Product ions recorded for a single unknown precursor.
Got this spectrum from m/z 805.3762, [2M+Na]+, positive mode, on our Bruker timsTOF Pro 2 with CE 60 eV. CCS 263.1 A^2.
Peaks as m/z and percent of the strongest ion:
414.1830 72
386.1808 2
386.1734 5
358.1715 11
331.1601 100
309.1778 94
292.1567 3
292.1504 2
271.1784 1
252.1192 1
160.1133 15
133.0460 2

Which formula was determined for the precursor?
C36H46F4N14NaO2+
Provide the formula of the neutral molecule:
C18H23F2N7O
Elucidated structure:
FC1(F)CC(C)(C(=O)NCC23CCCC2CN(c2ccc4nnnn4n2)C3)C1
